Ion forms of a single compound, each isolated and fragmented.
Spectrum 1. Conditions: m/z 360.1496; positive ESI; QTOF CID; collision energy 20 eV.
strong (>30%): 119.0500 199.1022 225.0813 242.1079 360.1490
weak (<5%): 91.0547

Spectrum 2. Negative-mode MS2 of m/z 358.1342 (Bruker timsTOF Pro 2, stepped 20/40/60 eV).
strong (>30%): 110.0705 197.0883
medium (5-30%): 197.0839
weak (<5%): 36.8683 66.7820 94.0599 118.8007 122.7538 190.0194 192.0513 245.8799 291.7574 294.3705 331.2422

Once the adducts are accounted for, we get 359.1423 from 360.1496 as [M+H]+; 359.1415 from 358.1342 as [M-H]-.
{"formula": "C17H21N5O2S", "fragments": "from the [M-H]- precursor, 197.0883 C8H13N4S-; 110.0705 C5H8N3-", "name": "N-(2,3-dihydro-1-benzofuran-3-yl)-4-(3-ethyl-1,2,4-thiadiazol-5-yl)piperazine-1-carboxamide", "smiles": "CCc1nsc(N2CCN(C(=O)NC3COc4ccccc43)CC2)n1"}
